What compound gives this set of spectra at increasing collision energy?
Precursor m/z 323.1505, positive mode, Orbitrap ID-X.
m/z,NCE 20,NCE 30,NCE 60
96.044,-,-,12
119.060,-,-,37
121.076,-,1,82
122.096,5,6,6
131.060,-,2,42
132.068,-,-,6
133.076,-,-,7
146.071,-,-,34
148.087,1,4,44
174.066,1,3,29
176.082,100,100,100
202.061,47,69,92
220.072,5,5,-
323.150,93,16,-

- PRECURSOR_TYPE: [M+H]+
- Which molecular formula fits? C18H18N4O2
- Structure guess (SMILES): Cc1cccc(NC(=O)Nc2c(C)nc3ccccn3c2=O)c1C
